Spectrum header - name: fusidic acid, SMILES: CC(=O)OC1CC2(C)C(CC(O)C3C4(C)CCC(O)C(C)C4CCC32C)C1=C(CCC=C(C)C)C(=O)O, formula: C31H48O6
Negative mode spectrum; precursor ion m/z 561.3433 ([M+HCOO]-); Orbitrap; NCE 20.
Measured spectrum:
59.0135 → 26 "C2H3O2-"
221.1539 → 16 "C14H21O2-"
393.3150 → 12 "C28H41O-"
425.3047 → 2 "C28H41O3-"
455.3148 → 27 "C29H43O4-"
471.3457 → 10 "C30H47O4-"
473.3256 → 7 "C29H45O5-"
515.3356 → 100 "C31H47O6-"
